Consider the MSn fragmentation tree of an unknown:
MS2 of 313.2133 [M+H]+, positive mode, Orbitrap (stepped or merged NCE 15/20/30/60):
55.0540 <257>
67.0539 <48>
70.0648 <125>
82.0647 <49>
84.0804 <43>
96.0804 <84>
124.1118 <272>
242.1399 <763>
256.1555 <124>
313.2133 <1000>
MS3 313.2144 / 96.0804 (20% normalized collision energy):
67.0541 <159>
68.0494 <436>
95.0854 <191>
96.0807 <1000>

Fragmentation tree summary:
C17H25N6+, minus C11H15N5 gives C6H10N+
1. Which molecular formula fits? C17H24N6
2. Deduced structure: Cc1cc(C)n(-c2ccc(NC3CCN(C4CC4)CC3)nn2)n1
